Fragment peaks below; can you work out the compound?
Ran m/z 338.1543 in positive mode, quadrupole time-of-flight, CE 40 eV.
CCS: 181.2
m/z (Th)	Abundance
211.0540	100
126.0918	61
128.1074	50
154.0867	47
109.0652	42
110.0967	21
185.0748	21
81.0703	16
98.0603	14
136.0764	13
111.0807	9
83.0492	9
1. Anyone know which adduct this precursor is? [M+H]+
2. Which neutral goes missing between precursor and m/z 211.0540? C7H13NO
3. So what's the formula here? C16H23N3O3S
4. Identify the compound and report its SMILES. O=C(Nc1ncc(C2CCOCC2)s1)N1CCCC12CCOC2
